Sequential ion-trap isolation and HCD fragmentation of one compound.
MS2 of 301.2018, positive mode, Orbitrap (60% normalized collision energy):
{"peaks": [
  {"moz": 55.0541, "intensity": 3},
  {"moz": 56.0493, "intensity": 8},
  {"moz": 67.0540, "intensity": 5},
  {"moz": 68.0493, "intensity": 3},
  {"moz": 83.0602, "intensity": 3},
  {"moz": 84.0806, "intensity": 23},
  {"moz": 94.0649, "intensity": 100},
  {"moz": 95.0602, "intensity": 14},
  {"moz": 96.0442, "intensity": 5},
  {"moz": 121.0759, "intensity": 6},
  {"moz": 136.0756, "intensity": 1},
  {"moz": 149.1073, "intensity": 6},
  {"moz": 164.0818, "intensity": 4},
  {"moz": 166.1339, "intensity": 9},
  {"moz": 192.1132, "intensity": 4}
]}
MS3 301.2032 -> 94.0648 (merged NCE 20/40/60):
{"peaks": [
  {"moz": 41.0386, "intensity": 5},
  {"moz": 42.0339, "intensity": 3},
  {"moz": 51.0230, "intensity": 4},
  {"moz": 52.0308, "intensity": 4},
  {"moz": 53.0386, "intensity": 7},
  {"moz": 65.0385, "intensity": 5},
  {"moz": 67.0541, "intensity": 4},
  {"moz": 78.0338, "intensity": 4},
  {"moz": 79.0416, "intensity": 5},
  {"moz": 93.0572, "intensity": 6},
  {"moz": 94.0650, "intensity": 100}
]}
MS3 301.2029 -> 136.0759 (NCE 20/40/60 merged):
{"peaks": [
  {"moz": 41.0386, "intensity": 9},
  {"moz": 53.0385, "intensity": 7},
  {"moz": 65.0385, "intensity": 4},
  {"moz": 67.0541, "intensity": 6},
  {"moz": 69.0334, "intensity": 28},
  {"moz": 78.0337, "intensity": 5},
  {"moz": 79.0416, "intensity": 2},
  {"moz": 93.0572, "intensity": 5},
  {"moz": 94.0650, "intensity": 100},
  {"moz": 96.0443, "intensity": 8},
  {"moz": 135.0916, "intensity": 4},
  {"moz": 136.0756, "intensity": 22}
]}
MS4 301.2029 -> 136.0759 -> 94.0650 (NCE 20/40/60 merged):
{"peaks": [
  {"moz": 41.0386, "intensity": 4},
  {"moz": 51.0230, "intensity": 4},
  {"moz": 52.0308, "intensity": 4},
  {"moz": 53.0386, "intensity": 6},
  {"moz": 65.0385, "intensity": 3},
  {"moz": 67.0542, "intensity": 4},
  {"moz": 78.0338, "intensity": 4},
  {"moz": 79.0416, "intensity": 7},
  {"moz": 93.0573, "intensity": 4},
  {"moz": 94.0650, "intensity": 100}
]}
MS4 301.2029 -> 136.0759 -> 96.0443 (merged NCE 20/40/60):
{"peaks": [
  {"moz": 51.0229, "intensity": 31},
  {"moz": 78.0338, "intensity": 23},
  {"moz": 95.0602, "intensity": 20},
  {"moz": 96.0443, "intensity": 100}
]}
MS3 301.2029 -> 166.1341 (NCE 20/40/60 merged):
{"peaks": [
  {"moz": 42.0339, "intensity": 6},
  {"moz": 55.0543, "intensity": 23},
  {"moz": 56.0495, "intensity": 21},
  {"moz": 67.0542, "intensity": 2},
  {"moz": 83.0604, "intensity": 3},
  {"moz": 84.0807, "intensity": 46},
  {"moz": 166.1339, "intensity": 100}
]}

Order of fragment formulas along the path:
C17H25N4O+ -(C11H17N3O)-> C6H8N+
C17H25N4O+ -(C9H15N3)-> C8H10NO+ -(C2H2O)-> C6H8N+
C17H25N4O+ -(C9H15N3)-> C8H10NO+ -(C3H4)-> C5H6NO+
C17H25N4O+ -(C8H9NO)-> C9H16N3+
- PRECURSOR_TYPE: [M+H]+
- Elemental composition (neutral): C17H24N4O
- Propose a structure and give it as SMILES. CC(CC(=O)N1CCC(c2ccnn2C)CC1)n1cccc1
